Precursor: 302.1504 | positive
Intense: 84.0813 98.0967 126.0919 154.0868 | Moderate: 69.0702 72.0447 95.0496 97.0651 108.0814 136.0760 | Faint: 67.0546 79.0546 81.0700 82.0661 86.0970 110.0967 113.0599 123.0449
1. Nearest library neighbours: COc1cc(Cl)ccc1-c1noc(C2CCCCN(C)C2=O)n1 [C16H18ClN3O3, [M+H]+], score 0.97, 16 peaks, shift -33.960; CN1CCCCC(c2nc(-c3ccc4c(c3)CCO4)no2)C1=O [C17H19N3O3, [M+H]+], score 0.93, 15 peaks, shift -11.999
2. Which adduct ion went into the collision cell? [M+H]+
3. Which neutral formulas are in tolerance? C8H21ClFN7O2 (+0.6 ppm), C16H19N3O3 (+1.6 ppm), C13H26ClF2NS (-3.8 ppm), C14H24NO4P (-3.9 ppm); 31 CHNOPSFCl formulas within 10 ppm
4. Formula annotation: C16H19N3O3
5. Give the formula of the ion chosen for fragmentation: C16H20N3O3+
6. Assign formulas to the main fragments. 126.0919 C7H12NO+, 108.0814 C7H10N+, 98.0967 C6H12N+, 97.0651 C6H9O+, 95.0496 C6H7O+, 84.0813 C5H10N+, 72.0447 C3H6NO+, 69.0702 C5H9+
7. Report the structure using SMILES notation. c1ccc(-c2noc(C3CCCCN(C)C3=O)n2)c(OC)c1
8. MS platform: Bruker timsTOF Pro 2
9. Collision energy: 40 eV
10. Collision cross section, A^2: 166.8
